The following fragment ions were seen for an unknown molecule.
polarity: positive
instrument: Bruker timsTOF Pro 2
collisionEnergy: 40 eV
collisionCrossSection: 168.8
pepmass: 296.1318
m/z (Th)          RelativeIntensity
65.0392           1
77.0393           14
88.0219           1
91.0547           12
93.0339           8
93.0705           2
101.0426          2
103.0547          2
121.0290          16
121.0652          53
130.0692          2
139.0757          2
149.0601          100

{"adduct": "[M+H]+", "neutral_mass": "295.1242", "precursor_ion": "C15H22NO3S+", "fragments": "149.0601 C9H9O2+; 121.0652 C8H9O+; 121.0290 C7H5O2+; 93.0339 C6H5O+; 91.0547 C7H7+; 77.0393 C6H5+", "diagnostic_ions": "77.0393 = phenyl", "formula": "C15H21NO3S", "rdbe": "6", "groups": "amide; benzene ring", "smiles": "CCOc1cccc(C(=O)N2CCC(C)S(=O)CC2)c1"}
